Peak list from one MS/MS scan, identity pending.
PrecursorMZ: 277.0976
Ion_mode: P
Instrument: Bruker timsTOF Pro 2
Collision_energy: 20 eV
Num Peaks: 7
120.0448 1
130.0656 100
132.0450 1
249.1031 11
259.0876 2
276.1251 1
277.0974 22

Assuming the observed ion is [M+H-CH3OH]+, M is 277.0976 + 31.0189 = 308.1165 Da.
Formula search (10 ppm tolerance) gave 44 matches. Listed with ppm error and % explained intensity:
C9H18FN6O3P +1.1 ppm, 99%
C18H16N2O3 +1.4 ppm, 99%
C15H17FN2O4 -2.3 ppm, 88%
C8H14F2N8O3 +2.7 ppm, 99%
Parsimony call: C18H16N2O3 (+1.4 ppm, RDBE 12) beats C8H14F2N8O3, which covers the fragments equally but needs more heteroatom kinds.
Peak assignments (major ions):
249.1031 C16H13N2O+, loss of carbon monoxide (CO)
130.0656 C9H8N+, loss of C8H5NO2; indolylmethyl (quinolinium)
Explained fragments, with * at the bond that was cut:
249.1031 *c1ccccc1NC(=O)Cc1c[nH]c2ccccc12
130.0656 *Cc1c[nH]c2ccccc12
Identify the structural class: Benzenoids / Benzene and substituted derivatives
On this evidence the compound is methyl 2-[2-(1H-indol-3-yl)acetamido]benzoate (C18H16N2O3), SMILES COC(=O)c1ccccc1NC(=O)Cc1c[nH]c2ccccc12.
